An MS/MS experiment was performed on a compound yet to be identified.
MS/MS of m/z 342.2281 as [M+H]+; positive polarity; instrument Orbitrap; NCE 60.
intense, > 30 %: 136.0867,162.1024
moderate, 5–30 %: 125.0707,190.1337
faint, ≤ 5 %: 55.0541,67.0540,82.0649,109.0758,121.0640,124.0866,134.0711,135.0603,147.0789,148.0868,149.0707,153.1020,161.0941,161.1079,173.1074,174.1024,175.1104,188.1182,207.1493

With [M+H]+ as the ion type, we get M = 342.2281 - 1.0073 = 341.2208.
10 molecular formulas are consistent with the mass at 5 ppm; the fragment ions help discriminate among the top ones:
C18H31NO5 +1.8 ppm, 4%
C19H27N5O -2.2 ppm, 100%
C12H32N5O4P +4.8 ppm, 6%
C19H27N5O was retained as the molecular formula: -2.2 ppm, RDBE 9, best fragment agreement.
Observed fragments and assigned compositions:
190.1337 C11H16N3+, loss of C8H12N2O
188.1182 C11H14N3+, loss of C8H14N2O
175.1104 C10H13N3+, loss of C9H15N2O
162.1024 C9H12N3+, loss of C10H16N2O
153.1020 C8H13N2O+, loss of C11H15N3
136.0867 C7H10N3+, loss of C12H18N2O
124.0866 C6H10N3+, loss of C13H18N2O
67.0540 C5H7+, loss of C14H21N5O
55.0541 C4H7+, loss of C15H21N5O
Identified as 2-(3-{[(6-tert-butylpyridazin-3-yl)oxy]methyl}pyrrolidin-1-yl)-5-ethylpyrimidine (C19H27N5O); SMILES: CCc1cnc(N2CCC(COc3ccc(C(C)(C)C)nn3)C2)nc1
